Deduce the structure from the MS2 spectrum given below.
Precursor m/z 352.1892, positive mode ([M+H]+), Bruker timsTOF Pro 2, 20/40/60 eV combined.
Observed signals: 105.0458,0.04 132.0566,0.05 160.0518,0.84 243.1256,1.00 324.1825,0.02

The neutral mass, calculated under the [M+H]+ assumption, is 352.1892 - 1.0073 = 351.1819 Da.
Accurate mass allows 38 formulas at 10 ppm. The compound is C18H21N7O (+3.3 ppm, 12 rings plus double bonds).
Fragments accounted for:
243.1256 C13H15N4O+, loss of C5H7N3
160.0518 C8H6N3O+, loss of C10H16N4
132.0566 C7H6N3+, loss of C11H16N4O
105.0458 C6H5N2+, loss of C12H17N5O
Best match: c12nc(C)ccn1ncc2C(=O)N1CCCC1Cn1cc(C2CC2)nn1 [C18H21N7O]
Exact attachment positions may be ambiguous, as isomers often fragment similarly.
